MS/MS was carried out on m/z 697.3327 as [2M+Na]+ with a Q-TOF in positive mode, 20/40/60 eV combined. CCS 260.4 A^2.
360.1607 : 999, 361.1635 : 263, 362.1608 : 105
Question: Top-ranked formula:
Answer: C18H27NO3S
